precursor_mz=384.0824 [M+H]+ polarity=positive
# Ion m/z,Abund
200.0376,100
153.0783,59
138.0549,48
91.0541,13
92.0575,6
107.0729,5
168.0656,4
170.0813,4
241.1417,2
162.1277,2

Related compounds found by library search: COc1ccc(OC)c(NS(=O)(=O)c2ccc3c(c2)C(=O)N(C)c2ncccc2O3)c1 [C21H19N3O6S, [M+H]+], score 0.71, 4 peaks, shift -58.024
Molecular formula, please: C16H15F2N3O4S
For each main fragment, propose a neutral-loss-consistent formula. 200.0376 C8H10NO3S+; 153.0783 C8H11NO2+; 138.0549 C7H8NO2+; 107.0729 C7H9N+
Chemical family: Benzimidazoles / Sulfinylbenzimidazoles
Proposed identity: pantoprazole
SMILES: COc1ccnc(C[S+]([O-])c2nc3ccc(OC(F)F)cc3[nH]2)c1OC
Which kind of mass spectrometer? Orbitrap ID-X
Which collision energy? NCE 20%
